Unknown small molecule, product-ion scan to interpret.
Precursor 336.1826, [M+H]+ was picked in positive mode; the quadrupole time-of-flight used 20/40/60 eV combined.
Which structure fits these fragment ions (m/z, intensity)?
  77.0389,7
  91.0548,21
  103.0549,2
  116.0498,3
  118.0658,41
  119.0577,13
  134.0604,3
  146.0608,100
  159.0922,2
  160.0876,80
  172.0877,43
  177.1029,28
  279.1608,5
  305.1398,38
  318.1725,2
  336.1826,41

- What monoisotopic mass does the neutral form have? 335.1746
- Which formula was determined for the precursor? C19H22N5O+
- Assign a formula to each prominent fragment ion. 305.1398 C18H17N4O+, 172.0877 C10H10N3+, 160.0876 C9H10N3+, 146.0608 C9H8NO+, 118.0658 C8H8N+
- Composition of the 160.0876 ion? C9H10N3+
- What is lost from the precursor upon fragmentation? CH5N (methylamine) to 305.1398
- Which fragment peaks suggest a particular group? 77.0389 = phenyl
- Which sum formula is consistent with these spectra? C19H21N5O
- double_bond_equivalents: 12
- Structural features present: amide, aniline nitrogen, benzene ring
- Identify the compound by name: N,5-dimethyl-2-{[(4-methyl-5-phenyl-4H-1,2,4-triazol-3-yl)methyl]amino}benzamide
- Report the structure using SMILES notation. CNC(=O)c1cc(C)ccc1NCc1nnc(-c2ccccc2)n1C
